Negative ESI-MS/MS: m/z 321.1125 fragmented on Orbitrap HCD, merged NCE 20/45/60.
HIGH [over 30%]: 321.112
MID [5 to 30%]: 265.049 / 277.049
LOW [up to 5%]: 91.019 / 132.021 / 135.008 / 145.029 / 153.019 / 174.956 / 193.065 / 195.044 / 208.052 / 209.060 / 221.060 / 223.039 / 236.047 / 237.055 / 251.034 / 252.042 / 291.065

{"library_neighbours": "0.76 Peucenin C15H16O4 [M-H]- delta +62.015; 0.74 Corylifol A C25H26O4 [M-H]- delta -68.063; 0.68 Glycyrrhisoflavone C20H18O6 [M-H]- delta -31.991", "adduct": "[M-H]-", "neutral_mass": "322.1205", "candidate_formulas": "C10H16F2N6O4 (-1.0 ppm), C20H18O4 (-2.3 ppm), C12H23Cl2F3N2 (+2.3 ppm), C14H27O2PS2 (+2.4 ppm), C10H22ClF3N4S (-2.5 ppm); 29 CHNOPSFCl formulas within 5 ppm", "formula": "C20H18O4", "fragments": "265.049 C16H9O4-; 237.055 C15H9O3-; 223.039 C14H7O3-; 208.052 C14H8O2-; 145.029 C9H5O2-; 91.019 C6H3O-", "smiles": "CC(C)=CCc1cc(-c2coc3cc(O)ccc3c2=O)ccc1O", "name": "Neobavaisoflavone", "reported_from": "Cullen corylifolium, Erythrina sigmoidea, Erythrina latissima"}
